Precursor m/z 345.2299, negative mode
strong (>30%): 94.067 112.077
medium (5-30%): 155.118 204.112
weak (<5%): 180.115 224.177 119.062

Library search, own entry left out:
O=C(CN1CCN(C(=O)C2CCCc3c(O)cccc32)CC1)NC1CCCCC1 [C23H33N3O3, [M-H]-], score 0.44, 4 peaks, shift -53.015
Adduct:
[M-H]-
Uncharged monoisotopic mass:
346.2369
Formula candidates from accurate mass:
C19H30N4O2 (+0.9 ppm), C16H31FN4O3 (-2.4 ppm), C14H30F4N4O (+4.6 ppm), C18H34O6 (+4.7 ppm), C19H35FO2S (+8.7 ppm); 16 CHNOPSFCl formulas within 10 ppm
Which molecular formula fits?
C19H30N4O2
Single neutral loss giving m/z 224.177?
C7H7NO
Functional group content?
amide; tertiary amine; piperazine
Compound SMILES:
Cc1cc(C)c(C(=O)N2CCN(CCNC(=O)C3CCCC3)CC2)[nH]1
Which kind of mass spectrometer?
Bruker timsTOF Pro 2
Energy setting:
60 eV
Collision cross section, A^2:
183.5
